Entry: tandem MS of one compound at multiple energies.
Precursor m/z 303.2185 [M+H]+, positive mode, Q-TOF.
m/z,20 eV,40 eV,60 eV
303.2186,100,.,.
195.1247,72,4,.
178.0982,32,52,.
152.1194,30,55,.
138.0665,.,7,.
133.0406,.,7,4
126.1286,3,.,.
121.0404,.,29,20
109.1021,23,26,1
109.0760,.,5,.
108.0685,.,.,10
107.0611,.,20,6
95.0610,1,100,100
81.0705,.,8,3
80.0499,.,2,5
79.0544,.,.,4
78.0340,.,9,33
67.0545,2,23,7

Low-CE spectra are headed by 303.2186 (C17H27N4O+); high-CE spectra are headed by 95.0610 (C5H7N2+).
Fragments: 195.1247 C9H15N4O+; 178.0982 C9H12N3O+; 152.1194 C8H14N3+; 121.0404 C6H5N2O+; 109.1021 C8H13+; 107.0611 C6H7N2+; 95.0610 C5H7N2+; 78.0340 C5H4N+
Formula: C17H26N4O
Smiles: CN(C)Cc1ccnc(NC(=O)NC2CCCC3(CC3)C2)c1
